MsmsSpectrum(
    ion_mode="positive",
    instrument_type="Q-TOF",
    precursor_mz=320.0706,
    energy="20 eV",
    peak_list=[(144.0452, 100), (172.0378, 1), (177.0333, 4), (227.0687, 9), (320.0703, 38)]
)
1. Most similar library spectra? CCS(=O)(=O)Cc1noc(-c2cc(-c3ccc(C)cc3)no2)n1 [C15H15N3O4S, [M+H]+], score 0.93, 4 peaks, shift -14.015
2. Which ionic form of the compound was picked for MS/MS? [M+H]+
3. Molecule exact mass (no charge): 319.0627
4. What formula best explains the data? C14H13N3O4S
5. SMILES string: O=S(=O)(CC)Cc1noc(-c2cc(-c3ccccc3)no2)n1
